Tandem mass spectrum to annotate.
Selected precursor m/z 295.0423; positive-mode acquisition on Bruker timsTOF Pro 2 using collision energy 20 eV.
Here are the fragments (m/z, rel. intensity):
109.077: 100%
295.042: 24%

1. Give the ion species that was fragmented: [M+H]+
2. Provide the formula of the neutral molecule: C12H11ClN4OS
3. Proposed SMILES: CC(c1cnn(C)c1)c1nc(-c2ccsc2Cl)no1
